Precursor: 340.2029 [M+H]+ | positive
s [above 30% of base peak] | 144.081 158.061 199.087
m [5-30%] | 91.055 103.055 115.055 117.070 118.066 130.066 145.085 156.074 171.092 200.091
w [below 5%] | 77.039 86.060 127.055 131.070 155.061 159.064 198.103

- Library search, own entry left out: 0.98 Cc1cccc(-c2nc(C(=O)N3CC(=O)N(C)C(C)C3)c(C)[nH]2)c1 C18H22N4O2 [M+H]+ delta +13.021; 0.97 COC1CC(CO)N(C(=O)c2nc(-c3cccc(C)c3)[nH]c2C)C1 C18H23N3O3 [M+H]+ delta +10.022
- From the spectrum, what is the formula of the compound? C20H25N3O2
- Assign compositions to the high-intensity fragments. 199.087 C12H11N2O+; 171.092 C11H11N2+; 118.066 C8H8N+; 91.055 C7H7+; 77.039 C6H5+
- Elucidated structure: Cc1cccc(-c2nc(C(=O)N3CCOCC3CC3CC3)c(C)[nH]2)c1
- MS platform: Bruker timsTOF Pro 2
- Collision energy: 60 eV
- CCS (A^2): 188.2
